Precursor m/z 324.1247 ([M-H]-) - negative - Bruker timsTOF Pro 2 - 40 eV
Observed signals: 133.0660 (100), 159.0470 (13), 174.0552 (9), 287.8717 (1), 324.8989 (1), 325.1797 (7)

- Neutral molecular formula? C19H19NO4
- Can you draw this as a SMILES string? O=C(O)c1ccc(CCNC(=O)C2CCOc3ccccc32)cc1
